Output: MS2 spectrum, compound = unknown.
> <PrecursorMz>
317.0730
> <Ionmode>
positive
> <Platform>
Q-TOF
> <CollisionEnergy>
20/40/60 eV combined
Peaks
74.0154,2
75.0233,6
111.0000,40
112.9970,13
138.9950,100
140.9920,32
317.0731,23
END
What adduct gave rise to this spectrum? [M+H]+. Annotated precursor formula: C13H18ClN2O3S+. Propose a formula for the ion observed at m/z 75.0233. C6H3+. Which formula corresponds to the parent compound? C13H17ClN2O3S. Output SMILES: CS(=O)(=O)N1CCCN(C(=O)c2ccccc2Cl)CC1.
